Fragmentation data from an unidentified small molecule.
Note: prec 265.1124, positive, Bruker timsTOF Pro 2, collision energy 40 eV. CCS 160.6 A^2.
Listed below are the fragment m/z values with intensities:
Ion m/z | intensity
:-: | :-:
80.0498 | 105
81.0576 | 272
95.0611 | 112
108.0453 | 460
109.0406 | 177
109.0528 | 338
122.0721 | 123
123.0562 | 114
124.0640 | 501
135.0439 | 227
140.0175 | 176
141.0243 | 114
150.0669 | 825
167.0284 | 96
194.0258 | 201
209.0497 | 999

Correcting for [M+H]+, the parent compound comes out at 265.1124 - 1.0073 = 264.1051 Da.
How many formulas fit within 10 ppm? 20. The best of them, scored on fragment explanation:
C12H16N4OS +2.4 ppm, 100%
C11H18ClFN2O2 +3.9 ppm, 80%
C10H18FN2O3P +4.6 ppm, 91%
C14H17ClN2O +8.3 ppm, 92%
C13H17N2O2P +8.9 ppm, 88%
Most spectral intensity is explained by C12H16N4OS; it sits at +2.4 ppm with RDBE 7.
MS2 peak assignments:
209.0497 C8H9N4OS+, loss of C4H8
194.0258 C7H6N4OS+, loss of C5H11
108.0453 C6H6NO+, loss of C6H11N3S
81.0576 C5H7N+, loss of C7H10N3OS
80.0498 C5H6N+, loss of C7H11N3OS
Annotated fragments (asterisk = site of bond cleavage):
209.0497 *Sc1nncn1-c1ccc(OC)nc1
194.0258 *Oc1ccc(-n2cnnc2S*)cn1
108.0453 *c1ccc(OC)nc1
80.0498 *c1ccc(*)nc1
This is 5-[3-(butan-2-ylsulfanyl)-4H-1,2,4-triazol-4-yl]-2-methoxypyridine (C12H16N4OS): CCC(C)Sc1nncn1-c1ccc(OC)nc1
